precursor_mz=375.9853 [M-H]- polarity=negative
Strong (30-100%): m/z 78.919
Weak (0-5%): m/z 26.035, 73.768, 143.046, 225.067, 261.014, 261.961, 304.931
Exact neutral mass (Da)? 376.9933. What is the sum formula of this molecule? C13H16BrNO5S. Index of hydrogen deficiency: 6. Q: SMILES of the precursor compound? N1(S(=O)(=O)c2ccc(OC)cc2Br)CCCCC1C(=O)O. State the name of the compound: 1-(2-bromo-4-methoxybenzenesulfonyl)piperidine-2-carboxylic acid. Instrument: Bruker timsTOF Pro 2. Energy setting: 60 eV. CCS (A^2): 175.0.
